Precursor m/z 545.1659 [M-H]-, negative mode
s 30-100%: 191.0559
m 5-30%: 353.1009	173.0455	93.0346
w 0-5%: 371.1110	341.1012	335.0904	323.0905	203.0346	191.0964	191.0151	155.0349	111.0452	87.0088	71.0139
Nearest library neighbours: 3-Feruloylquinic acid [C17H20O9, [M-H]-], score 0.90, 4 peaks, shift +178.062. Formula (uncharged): C27H30O12. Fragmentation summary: 191.0559 C7H11O6-, 173.0455 C7H9O5-, 93.0346 C6H5O-. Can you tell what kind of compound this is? Phenylpropanoids and polyketides > 2-arylbenzofuran flavonoids. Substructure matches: carboxylic acid, ester, phenol, alcohol, methoxy, benzene ring. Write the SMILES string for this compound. COc1cc(C2Oc3c(OC)cc(C=CC(=O)OC4CC(O)(C(=O)O)CC(O)C4O)cc3C2CO)ccc1O. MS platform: Orbitrap ID-X. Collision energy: NCE 30.
